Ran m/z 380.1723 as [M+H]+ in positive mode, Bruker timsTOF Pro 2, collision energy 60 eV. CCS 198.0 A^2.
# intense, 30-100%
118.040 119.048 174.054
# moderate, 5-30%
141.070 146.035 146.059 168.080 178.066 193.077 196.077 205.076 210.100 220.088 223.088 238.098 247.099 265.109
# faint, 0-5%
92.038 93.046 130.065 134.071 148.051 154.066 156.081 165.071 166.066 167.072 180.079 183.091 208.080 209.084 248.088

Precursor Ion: C20H22N5O3+
Formula: C20H21N5O3
Smiles: O=C(NC(Cc1ccccc1)C(=O)N1CCOCC1)c1ccc2nncn2c1
